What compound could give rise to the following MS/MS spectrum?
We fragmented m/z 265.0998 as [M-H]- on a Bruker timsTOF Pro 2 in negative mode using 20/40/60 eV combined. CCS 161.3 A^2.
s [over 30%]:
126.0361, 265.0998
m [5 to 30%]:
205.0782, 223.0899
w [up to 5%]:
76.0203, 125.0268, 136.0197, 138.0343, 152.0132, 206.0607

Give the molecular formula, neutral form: C13H15FN2O3. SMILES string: N1(C(C)=O)CCC(C(=O)Nc2cccc(F)c2O)C1. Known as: 1-acetyl-N-(3-fluoro-2-hydroxyphenyl)pyrrolidine-3-carboxamide.
